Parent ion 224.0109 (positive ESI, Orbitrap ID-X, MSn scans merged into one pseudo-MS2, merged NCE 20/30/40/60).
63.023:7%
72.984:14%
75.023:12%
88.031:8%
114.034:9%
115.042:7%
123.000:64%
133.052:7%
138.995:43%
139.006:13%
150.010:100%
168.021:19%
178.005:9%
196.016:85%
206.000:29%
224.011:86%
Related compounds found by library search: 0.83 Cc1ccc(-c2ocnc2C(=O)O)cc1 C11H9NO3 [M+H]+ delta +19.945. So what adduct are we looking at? [M+H]+. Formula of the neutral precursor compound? C10H6ClNO3. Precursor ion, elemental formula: C10H7ClNO3+. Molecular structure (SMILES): O=C(O)c1ncoc1-c1ccccc1Cl.
